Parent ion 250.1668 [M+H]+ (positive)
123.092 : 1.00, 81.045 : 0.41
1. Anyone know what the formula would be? C12H19N5O
2. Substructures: pyrazole
3. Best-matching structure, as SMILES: CCCn1cc(CNc2nnc(C(C)C)o2)cn1
4. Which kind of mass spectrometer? Bruker timsTOF Pro 2
5. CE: 20/40/60 eV combined
6. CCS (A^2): 238.0
